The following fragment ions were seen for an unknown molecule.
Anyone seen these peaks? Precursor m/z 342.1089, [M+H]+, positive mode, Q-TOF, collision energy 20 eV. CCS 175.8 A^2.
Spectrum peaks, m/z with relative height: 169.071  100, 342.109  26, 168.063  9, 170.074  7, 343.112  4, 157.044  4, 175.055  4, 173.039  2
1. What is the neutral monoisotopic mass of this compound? 341.1010
2. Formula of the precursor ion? C15H18F2N3O2S+
3. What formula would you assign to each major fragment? 168.063 C9H8F2N+
4. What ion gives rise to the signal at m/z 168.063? C9H8F2N+
5. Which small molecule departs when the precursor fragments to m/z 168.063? C6H10N2O2S
6. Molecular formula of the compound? C15H17F2N3O2S
7. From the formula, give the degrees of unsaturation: 8
8. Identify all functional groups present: aniline nitrogen, sulfonamide, benzene ring, imidazole, aryl fluoride
9. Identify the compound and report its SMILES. CC(C)n1cnc(S(=O)(=O)N2CCCc3cc(F)cc(F)c32)c1
